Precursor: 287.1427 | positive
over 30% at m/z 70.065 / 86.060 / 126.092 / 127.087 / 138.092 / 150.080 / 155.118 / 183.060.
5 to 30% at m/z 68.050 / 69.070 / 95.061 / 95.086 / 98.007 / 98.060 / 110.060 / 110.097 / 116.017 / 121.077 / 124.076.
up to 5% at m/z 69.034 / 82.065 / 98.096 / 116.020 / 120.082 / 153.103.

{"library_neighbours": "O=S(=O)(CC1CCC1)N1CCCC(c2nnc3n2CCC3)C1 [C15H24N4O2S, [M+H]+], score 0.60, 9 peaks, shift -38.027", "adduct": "[M+H]+", "candidate_formulas": "C13H22N2O3S (+1.1 ppm), C7H23N6O2PS (+4.7 ppm), C9H22N2O8 (-7.7 ppm); 29 CHNOPSFCl formulas within 10 ppm", "formula": "C13H22N2O3S", "diagnostic_ions": "70.065 = pyrrolinium (proline/pyrrolidine immonium)", "smiles": "O=C1CCCN1C1CCN(S(=O)(=O)CC2CCC2)C1", "instrument": "Bruker timsTOF Pro 2", "collision_energy": "40 eV", "ccs": "163.2"}
